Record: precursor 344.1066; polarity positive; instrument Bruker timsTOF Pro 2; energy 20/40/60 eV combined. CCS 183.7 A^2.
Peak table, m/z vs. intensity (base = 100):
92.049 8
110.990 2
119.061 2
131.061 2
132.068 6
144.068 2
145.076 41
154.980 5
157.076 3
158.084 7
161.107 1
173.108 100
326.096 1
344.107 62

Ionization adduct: [M+H]+
What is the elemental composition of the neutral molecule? C17H17N3O3S
Inferred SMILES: CCn1c(CCNC(=O)c2ccc(C(=O)O)s2)nc2ccccc21
Chemical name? 5-{[2-(1-ethyl-1H-1,3-benzodiazol-2-yl)ethyl]carbamoyl}thiophene-2-carboxylic acid
